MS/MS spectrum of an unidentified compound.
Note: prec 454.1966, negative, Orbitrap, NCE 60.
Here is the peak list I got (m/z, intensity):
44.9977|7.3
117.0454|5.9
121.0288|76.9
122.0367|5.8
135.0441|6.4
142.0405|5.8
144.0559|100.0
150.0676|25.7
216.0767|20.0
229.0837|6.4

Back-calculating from [M+HCOO]-, 454.1966 - 44.9982 yields a neutral mass of 409.1984 Da.
Accurate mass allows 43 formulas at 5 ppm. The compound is C23H27N3O4 (-4.3 ppm, 12 rings plus double bonds).
Assign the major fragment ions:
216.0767 C11H10N3O2-, loss of C13H18O4
144.0559 C8H6N3-, loss of C16H22O6
142.0405 C8H4N3-, loss of C16H24O6
135.0441 C8H7O2-, loss of C16H21N3O4
44.9977 CHO2-, loss of C23H27N3O4
The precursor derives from ethyl 4-{[2-(3,4-diethoxyphenyl)ethyl]amino}quinazoline-2-carboxylate (C23H27N3O4), SMILES CCOC(=O)c1nc(NCCc2ccc(OCC)c(OCC)c2)c2ccccc2n1.
